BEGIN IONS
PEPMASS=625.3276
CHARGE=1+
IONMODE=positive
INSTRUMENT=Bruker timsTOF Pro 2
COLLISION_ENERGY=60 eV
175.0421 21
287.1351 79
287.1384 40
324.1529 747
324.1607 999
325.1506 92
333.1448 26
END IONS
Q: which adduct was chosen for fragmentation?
[2M+Na]+
Proposed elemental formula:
C18H23NO3
Output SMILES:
CC(Cc1ccc(NC(=O)C2CCC=CCC2)cc1)C(=O)O
